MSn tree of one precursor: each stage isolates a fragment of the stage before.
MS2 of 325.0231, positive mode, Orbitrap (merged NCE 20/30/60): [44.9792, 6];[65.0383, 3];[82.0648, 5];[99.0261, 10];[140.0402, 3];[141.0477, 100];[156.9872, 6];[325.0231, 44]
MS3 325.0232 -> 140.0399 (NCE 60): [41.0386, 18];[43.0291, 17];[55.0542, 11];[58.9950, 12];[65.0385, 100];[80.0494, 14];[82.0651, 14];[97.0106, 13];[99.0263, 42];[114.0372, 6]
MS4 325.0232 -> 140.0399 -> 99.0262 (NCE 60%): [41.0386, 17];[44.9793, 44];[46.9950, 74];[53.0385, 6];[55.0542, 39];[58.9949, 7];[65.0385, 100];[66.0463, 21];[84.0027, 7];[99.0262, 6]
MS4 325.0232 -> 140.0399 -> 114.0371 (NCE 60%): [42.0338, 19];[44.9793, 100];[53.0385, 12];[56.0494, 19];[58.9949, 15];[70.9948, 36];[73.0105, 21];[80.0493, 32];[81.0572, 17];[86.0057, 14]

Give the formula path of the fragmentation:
C14H14ClN2OS2+ -(C8H6ClOS)-> C6H8N2S+ -(CHN2)-> C5H7S+
C14H14ClN2OS2+ -(C8H6ClOS)-> C6H8N2S+ -(CN)-> C5H8NS+
{"adduct": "[M+H]+", "formula": "C14H13ClN2OS2", "smiles": "O=C(CSc1ccc(Cl)cc1)Nc1nc2c(s1)CCC2"}
